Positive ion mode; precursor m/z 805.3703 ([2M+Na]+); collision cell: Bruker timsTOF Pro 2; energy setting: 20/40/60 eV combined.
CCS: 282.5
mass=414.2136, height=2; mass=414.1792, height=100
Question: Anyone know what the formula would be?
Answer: C23H25N3O3
Question: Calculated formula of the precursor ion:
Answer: C46H50N6NaO6+
